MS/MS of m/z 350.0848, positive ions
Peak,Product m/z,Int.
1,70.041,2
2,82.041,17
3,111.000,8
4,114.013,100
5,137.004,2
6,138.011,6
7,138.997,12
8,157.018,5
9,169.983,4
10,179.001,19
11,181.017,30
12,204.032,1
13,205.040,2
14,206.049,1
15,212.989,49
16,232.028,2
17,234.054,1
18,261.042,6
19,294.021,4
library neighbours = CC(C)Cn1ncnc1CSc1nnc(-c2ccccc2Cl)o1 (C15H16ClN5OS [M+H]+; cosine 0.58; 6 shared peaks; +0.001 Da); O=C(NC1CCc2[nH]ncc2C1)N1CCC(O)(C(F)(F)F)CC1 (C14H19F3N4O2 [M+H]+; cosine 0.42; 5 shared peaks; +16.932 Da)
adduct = [M+H]+
formula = C15H16ClN5OS
groups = thioether, benzene ring, aryl chloride
smiles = CC(C)(C)n1ncnc1CSc1nnc(-c2cccc(Cl)c2)o1
instrument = Bruker timsTOF Pro 2
collision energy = 40 eV
